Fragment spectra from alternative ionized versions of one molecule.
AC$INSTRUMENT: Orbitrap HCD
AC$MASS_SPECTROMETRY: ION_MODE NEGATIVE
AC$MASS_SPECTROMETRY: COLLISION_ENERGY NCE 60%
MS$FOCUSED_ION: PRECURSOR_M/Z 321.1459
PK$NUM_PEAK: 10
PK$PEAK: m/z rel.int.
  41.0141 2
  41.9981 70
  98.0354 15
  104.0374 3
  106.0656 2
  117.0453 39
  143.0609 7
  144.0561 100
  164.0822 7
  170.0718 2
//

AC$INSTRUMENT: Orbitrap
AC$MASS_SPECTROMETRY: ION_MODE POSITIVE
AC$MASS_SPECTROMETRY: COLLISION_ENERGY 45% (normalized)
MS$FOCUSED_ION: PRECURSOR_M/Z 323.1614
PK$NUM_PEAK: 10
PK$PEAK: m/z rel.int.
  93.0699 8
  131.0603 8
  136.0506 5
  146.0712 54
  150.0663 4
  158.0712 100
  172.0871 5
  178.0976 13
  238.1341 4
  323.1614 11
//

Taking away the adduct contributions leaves 322.1532 from 321.1459 as [M-H]-; 322.1541 from 323.1614 as [M+H]+.
FORMULA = C17H18N6O
FRAGMENTS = from the [M-H]- precursor, 164.0822 C8H10N3O-; 144.0561 C8H6N3-; 143.0609 C9H7N2-; 98.0354 C3H4N3O-; 41.9981 CNO-
SMILES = O=c1[nH]nc(C2C(C3CC3)CCN2c2ncnc3ccccc23)[nH]1
NAME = 3-[3-cyclopropyl-1-(quinazolin-4-yl)pyrrolidin-2-yl]-4,5-dihydro-1H-1,2,4-triazol-5-one
